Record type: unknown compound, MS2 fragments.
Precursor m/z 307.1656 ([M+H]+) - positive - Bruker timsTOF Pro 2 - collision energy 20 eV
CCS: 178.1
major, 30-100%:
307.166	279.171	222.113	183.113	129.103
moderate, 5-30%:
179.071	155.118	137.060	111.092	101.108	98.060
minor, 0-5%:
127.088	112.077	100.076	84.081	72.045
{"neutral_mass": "306.1580", "fragments": "222.113 C12H16NO3+; 183.113 C9H15N2O2+; 129.103 C6H13N2O+", "formula": "C16H22N2O4", "rdbe": "7", "groups": "amide; lactam; methoxy; benzene ring; piperazine", "smiles": "CCC1C(=O)NCCN1C(=O)CCOc1ccc(OC)cc1"}
